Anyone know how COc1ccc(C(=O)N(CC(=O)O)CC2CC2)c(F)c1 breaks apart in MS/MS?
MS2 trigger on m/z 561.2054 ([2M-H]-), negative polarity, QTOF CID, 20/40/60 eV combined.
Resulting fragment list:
125.041:4 = C7H6FO-
146.025:23 = C8H4NO2-
161.048:2 = C9H7NO2-
216.103:34 = C13H14NO2-
280.099:100 = C14H15FNO4-
CCS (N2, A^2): 228.0
